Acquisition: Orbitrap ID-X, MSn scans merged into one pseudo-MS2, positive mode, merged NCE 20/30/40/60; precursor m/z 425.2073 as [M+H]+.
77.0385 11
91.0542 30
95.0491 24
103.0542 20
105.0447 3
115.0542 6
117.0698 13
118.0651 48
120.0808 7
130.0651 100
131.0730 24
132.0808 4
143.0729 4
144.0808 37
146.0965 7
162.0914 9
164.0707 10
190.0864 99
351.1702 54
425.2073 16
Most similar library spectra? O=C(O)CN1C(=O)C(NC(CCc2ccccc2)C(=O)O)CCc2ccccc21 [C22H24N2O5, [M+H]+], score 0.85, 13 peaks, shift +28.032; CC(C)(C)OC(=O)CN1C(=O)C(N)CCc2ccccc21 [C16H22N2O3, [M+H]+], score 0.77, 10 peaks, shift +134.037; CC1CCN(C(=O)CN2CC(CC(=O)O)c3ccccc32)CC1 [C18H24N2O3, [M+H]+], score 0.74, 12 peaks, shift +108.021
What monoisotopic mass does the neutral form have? 424.1998
Formulas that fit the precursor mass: C24H28N2O5 (+0.5 ppm), C21H35ClF2O2S (-3.3 ppm), C13H30F2N4O9 (+4.6 ppm); 64 CHNOPSFCl formulas within 5 ppm
Which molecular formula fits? C24H28N2O5
Formula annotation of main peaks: 351.1702 C21H23N2O3+; 190.0864 C11H12NO2+; 144.0808 C10H10N+; 130.0651 C9H8N+; 118.0651 C8H8N+
Total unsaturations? 12
Name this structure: benazepril
Best-matching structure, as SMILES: C1Cc2ccccc2N(CC(=O)O)C(=O)C1NC(CCc1ccccc1)C(=O)OCC
